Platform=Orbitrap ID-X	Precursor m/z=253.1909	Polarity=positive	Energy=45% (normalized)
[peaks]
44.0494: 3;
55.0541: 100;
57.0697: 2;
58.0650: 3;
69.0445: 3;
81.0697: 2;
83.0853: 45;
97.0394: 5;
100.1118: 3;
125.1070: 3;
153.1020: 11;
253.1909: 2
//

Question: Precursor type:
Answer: [M+H]+
Question: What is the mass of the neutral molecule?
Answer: 252.1838
Question: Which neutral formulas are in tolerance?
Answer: C14H24N2O2 (-0.6 ppm), C9H25ClN6 (+2.8 ppm), C7H24N8S (-3.3 ppm)
Question: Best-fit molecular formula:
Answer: C14H24N2O2
Question: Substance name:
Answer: (4R,4'R)-4,4'-Diisobutyl-4,4',5,5'-tetrahydro-2,2'-bioxazole
Question: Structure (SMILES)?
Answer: CC(C)CC1COC(C2=NC(CC(C)C)CO2)=N1
